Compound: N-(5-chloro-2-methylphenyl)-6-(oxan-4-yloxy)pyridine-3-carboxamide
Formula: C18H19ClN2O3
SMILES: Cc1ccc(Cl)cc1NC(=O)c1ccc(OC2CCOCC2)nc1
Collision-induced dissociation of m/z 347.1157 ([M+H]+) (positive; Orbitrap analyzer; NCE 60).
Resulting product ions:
picco 67.054 int. 41
picco 96.044 int. 58
picco 122.023 int. 50
picco 168.021 int. 51
picco 218.037 int. 32
picco 227.037 int. 29
picco 245.047 int. 30
picco 263.058 int. 100
